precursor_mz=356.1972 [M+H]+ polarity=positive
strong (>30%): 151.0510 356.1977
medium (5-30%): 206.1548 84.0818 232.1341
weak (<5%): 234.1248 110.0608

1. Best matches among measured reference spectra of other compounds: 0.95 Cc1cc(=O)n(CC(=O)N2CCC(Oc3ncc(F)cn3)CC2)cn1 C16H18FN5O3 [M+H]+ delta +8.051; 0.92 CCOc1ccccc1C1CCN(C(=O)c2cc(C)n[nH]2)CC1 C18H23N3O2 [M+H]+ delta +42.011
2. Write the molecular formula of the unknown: C20H25N3O3
3. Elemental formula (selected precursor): C20H26N3O3+
4. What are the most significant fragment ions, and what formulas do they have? 206.1548 C13H20NO+, 151.0510 C7H7N2O2+, 84.0818 C5H10N+
5. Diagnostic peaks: 84.0818 = tetrahydropyridinium (piperidine type)
6. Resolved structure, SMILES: C1(Oc2c(C)cccc2C)CCN(C(=O)Nc2cccnc2OC)CC1
7. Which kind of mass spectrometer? Bruker timsTOF Pro 2
8. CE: 20 eV
9. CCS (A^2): 197.3
